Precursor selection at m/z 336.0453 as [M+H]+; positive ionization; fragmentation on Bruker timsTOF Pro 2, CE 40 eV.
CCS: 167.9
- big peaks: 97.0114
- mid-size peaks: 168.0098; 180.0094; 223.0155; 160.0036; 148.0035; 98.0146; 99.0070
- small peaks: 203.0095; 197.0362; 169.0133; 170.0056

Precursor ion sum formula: C12H13F3N3OS2+. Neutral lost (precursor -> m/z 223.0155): C5H7NS. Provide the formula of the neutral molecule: C12H12F3N3OS2. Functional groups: urea, thiophene, thiazole, trifluoromethyl. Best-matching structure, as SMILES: O=C(NCCc1nc(C(F)(F)F)cs1)NCc1cccs1.
